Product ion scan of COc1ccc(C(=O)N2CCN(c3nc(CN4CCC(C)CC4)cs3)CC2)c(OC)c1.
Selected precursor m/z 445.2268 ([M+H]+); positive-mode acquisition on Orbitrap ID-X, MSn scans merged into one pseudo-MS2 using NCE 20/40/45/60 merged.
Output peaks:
ProductMz:
42.034 51.023 77.038 79.018 82.065 83.060 92.026 107.013 122.036 141.048 165.055 167.064 180.059 196.090 346.122 445.226
I(rel):
6 12 11 19 8 29 12 22 28 7 100 19 36 7 18 62
ion:
[C2H4N+] [C4H3+] [C6H5+] [C5H3O+] [C5H8N+] [C4H7N2+] [C6H4O+] - [C7H6O2+] [C6H9N2S+] [C9H9O3+] [C8H11N2S+] [C8H10N3S+] [C9H14N3S+] [C17H20N3O3S+] [C23H33N4O3S+]
